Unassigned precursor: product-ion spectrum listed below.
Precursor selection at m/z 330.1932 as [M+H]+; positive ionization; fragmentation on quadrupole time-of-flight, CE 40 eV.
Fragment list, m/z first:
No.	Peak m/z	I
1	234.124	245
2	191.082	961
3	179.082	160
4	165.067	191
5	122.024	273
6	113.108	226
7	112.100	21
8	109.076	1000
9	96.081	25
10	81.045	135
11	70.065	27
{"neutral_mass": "329.1852", "precursor_ion": "C17H24N5O2+", "fragments": "234.124 C12H16N3O2+, 191.082 C10H11N2O2+, 122.024 C6H4NO2+, 113.108 C6H13N2+, 109.076 C6H9N2+", "formula": "C17H23N5O2", "rdbe": "9", "groups": "amide; tertiary amine; pyridine; imidazole", "smiles": "CCn1ccnc1CN1CCCN(C(=O)c2cccnc2O)CC1"}
